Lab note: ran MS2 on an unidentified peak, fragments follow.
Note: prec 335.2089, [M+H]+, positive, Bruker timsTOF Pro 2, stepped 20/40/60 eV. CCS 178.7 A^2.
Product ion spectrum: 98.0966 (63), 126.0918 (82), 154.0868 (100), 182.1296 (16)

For [M+H]+ the neutral molecule weighs 335.2089 - 1.0073 = 334.2016.
Against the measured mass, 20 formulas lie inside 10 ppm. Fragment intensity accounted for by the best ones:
C14H27FN4O4 0.0 ppm, 100%
C10H26N10OS +1.3 ppm, 100%
C15H31N2O4P -1.6 ppm, 100%
C17H26N4O3 +3.4 ppm, 100%
Equal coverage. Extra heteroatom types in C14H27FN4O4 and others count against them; C17H26N4O3 stands (+3.4 ppm, RDBE 7).
The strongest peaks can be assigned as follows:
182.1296 C9H16N3O+, loss of C8H11NO2
154.0868 C8H12NO2+, loss of C9H15N3O
126.0918 C7H12NO+, loss of C10H15N3O2
98.0966 C6H12N+, loss of C11H15N3O3
Fragments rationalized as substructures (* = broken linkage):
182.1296 *N1CCCC(c2noc(CC)n2)C1
154.0868 *C(=O)CN1CCCCCC1=O
126.0918 *CN1CCCCCC1=O
Result: 1-{2-[3-(5-ethyl-1,2,4-oxadiazol-3-yl)piperidin-1-yl]-2-oxoethyl}azepan-2-one | C17H26N4O3 | CCc1nc(C2CCCN(C(=O)CN3CCCCCC3=O)C2)no1
